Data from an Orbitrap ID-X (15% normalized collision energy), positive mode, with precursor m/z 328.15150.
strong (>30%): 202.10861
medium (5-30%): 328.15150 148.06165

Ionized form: [M+H]+
What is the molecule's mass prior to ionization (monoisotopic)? 327.1444
Candidate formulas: C15H17N7O2 (-0.5 ppm), C14H27ClFNO2S (+2.2 ppm), C13H27FNO3PS (+2.7 ppm), C10H20F3N7S (-3.3 ppm); 22 CHNOPSFCl formulas within 5 ppm
Give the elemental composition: C15H17N7O2
Peak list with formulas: 202.10861 C10H12N5+, 148.06165 C6H6N5+
Candidate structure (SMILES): n1cnc(N2CCC(Oc3ncc(OC)cn3)CC2)c2[nH]cnc12
